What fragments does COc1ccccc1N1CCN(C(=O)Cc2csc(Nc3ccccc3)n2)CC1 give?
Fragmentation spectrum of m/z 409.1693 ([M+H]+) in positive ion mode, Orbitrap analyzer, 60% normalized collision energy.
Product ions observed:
strong (>30%): 150.0914 [C9H12NO+] 189.0482 [C10H9N2S+]
medium (5-30%): 98.9899 118.0651 [C8H8N+] 120.0444 [C7H6NO+] 121.0522 [C7H7NO+] 193.1337 [C11H17N2O+] 217.0433 [C11H9N2OS+]
weak (<5%): 114.0008 130.0652 [C9H8N+] 134.0600 [C8H8NO+] 136.0757 [C8H10NO+] 145.0760 [C9H9N2+] 148.0757 [C9H10NO+] 191.1180 [C11H15N2O+] 219.1132 [C12H15N2O2+]
